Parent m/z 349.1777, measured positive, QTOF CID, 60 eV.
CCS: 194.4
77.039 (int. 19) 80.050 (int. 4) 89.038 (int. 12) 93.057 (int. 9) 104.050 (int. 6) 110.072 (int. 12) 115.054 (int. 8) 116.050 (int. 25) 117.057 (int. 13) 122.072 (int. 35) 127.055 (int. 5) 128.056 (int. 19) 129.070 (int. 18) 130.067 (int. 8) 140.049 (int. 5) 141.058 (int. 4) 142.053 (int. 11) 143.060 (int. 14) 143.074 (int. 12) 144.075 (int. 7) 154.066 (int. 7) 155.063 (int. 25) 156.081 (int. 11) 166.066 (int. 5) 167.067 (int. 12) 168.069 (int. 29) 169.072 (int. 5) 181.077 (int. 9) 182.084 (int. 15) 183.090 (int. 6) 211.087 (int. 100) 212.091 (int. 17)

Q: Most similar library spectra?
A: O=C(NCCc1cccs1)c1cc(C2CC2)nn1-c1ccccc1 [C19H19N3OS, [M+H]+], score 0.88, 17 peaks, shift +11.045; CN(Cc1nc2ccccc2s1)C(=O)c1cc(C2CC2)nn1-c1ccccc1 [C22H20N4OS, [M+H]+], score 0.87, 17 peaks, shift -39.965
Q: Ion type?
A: [M+H]+
Q: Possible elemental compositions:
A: C19H20N6O (+1.6 ppm), C18H33ClS2 (-2.3 ppm), C11H27ClF2N6S (+8.5 ppm), C11H21FN8O4 (+9.9 ppm); 54 CHNOPSFCl formulas within 10 ppm
Q: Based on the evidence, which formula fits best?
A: C19H20N6O
Q: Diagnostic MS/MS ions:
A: 77.039 = phenyl
Q: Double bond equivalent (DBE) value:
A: 13
Q: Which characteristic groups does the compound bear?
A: amide, benzene ring, pyrazole
Q: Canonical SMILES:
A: O=C(NCc1nnc2n1CCC2)c1cc(C2CC2)nn1-c1ccccc1
